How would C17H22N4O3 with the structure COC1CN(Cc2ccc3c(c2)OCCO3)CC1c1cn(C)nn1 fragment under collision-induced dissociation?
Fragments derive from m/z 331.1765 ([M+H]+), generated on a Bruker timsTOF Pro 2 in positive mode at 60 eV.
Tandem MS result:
77.039 / 536 C6H5+;
91.054 / 141 C7H7+;
93.070 / 108 C7H9+;
103.054 / 87 C8H7+;
105.034 / 255 C7H5O+;
121.065 / 222 C8H9O+;
123.044 / 678 C7H7O2+;
131.050 / 113 C9H7O+;
149.060 / 999 C9H9O2+
